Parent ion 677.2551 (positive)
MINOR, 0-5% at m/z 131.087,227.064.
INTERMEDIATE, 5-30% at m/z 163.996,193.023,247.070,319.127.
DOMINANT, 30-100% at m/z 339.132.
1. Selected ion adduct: [2M+H]+
2. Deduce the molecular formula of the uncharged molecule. C17H17F3N2O2
3. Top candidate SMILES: Cc1ccccc1C1CCN(C(=O)c2ncoc2C(F)(F)F)CC1
4. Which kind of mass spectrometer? Bruker timsTOF Pro 2
5. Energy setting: stepped 20/40/60 eV
6. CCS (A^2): 260.6
